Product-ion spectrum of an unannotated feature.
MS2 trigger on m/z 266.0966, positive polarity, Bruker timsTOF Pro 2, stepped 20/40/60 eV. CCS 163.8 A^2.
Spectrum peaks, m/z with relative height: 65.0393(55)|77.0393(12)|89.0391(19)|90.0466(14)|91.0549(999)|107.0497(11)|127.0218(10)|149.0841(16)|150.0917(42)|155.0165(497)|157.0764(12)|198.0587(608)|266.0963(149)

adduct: [M+H]+
formula: C12H15N3O2S
smiles: CN(C)S(=O)(=O)c1cccc(Cn2cccn2)c1
